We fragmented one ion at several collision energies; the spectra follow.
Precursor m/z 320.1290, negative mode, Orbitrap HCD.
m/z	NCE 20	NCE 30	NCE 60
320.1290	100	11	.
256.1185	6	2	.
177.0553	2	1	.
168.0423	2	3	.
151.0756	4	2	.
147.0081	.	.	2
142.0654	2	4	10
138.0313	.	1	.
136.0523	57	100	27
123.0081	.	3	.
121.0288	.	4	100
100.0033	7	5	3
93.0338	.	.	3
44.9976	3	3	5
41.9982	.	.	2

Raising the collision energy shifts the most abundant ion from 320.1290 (C20H18NO3-) to 121.0288 (C7H5O2-).
ADDUCT	[M-H]-
FORMULA	C20H19NO3
NAME	2-(3,4-dimethoxyphenyl)-N-naphthalen-1-ylacetamide
SMILES	COc1ccc(CC(=O)Nc2cccc3ccccc23)cc1OC
